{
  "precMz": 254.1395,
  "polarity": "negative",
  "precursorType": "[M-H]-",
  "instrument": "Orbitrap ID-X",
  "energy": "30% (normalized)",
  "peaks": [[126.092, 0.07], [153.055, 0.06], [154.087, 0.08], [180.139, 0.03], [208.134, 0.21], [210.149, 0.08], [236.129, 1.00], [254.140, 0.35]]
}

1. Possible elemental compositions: C11H23F2NOS (-0.3 ppm), C13H21NO4 (-1.1 ppm), C8H22ClN5O2 (+2.2 ppm), C14H22FNS (+4.2 ppm); 5 CHNOPSFCl formulas within 5 ppm
2. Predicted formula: C13H21NO4
3. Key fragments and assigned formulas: 236.129 C13H18NO3-; 210.149 C12H20NO2-; 208.134 C12H18NO2-
4. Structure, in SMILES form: O=C(O)C1CCCC(C(=O)NCC2(CO)CC2)C1
